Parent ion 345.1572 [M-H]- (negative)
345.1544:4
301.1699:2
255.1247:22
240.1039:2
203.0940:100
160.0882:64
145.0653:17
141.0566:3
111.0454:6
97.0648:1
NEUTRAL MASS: 346.1641
FORMULA: C17H22N4O4
SMILES: Cc1nc2c(cc1C(=O)NC1(CC(=O)O)CCOCC1)c(C)nn2C
NAME: 2-(4-{1,3,6-trimethyl-1H-pyrazolo[3,4-b]pyridine-5-amido}oxan-4-yl)acetic acid
INSTRUMENT: Bruker timsTOF Pro 2
COLLISION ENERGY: 40 eV
CCS: 189.3
